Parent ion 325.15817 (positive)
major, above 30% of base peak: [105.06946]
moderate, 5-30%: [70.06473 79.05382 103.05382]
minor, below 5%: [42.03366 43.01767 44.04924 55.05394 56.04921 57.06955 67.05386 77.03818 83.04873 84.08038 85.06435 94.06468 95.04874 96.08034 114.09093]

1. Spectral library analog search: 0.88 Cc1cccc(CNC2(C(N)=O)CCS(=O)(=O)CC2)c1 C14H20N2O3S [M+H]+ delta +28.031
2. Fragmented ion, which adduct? [M+H]+
3. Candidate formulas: C16H24N2O3S (+0.4 ppm), C16H22ClFN4 (-2.5 ppm), C13H25FN2O4S (-3.1 ppm), C11H19F3N6O2 (-3.9 ppm); 19 CHNOPSFCl formulas within 5 ppm
4. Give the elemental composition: C16H24N2O3S
5. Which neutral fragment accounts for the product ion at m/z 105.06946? C8H16N2O3S
6. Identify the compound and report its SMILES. O=S(=O)(CCc1ccccc1)NC1CN(C2CCOCC2)C1
7. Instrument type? Orbitrap ID-X
8. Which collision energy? NCE 60
